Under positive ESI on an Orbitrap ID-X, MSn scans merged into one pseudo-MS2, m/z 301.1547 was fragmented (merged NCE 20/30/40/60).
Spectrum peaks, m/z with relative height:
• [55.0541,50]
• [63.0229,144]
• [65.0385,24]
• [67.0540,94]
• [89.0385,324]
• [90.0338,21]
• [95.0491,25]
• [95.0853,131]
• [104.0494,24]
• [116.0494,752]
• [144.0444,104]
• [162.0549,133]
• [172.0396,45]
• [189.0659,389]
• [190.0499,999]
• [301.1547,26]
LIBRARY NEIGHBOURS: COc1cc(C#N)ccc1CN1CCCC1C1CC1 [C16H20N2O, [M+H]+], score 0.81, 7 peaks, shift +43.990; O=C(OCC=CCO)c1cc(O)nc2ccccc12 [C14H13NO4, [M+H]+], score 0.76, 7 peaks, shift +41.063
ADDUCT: [M+H]+
CANDIDATE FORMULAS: C17H20N2O3 (+0.1 ppm), C8H22FN6O3P (-0.3 ppm), C10H26ClN4O2P (-2.6 ppm); 15 CHNOPSFCl formulas within 5 ppm
FORMULA: C17H20N2O3
PRECURSOR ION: C17H21N2O3+
SMILES: O=C(NC1CCC(CO)CC1)c1coc(-c2ccccc2)n1
NAME: 2-phenyl-N-[(1r,4r)-4-(hydroxymethyl)cyclohexyl]-1,3-oxazole-4-carboxamide
